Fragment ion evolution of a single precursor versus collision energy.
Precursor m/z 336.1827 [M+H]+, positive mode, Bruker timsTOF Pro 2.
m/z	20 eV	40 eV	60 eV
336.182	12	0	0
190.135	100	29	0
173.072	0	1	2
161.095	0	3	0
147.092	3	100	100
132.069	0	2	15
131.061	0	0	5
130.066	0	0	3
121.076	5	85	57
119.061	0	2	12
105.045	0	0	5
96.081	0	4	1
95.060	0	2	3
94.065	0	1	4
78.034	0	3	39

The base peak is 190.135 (C11H16N3+) when the collision energy is low and 147.092 (C9H11N2+) when it is high.
formula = C19H21N5O
name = 2-{1-[4-(pyridin-2-yl)piperazin-1-yl]ethyl}-3,4-dihydroquinazolin-4-one
smiles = CC(c1nc2ccccc2c(=O)[nH]1)N1CCN(c2ccccn2)CC1
